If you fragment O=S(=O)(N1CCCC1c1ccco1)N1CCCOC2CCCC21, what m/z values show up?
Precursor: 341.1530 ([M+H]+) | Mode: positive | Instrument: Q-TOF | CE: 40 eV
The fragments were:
- Dominant (>30%): 138.092 [C8H12NO+] 136.076 [C8H10NO+] 121.065 [C8H9O+] 117.025 [C4H7NOS+] 103.055 [C8H7+] 93.070 [C7H9+] 91.055 [C7H7+] 77.039 [C6H5+]
CCS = 168.2
